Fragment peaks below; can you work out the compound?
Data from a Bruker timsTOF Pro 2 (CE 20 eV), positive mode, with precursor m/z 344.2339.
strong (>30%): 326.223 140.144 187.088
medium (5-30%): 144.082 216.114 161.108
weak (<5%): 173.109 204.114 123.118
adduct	[M+H]+
formula	C20H29N3O2
smiles	CC(O)(CNC(=O)NCCc1c[nH]c2ccccc12)C1CCCCC1
name	1-(2-cyclohexyl-2-hydroxypropyl)-3-[2-(1H-indol-3-yl)ethyl]urea
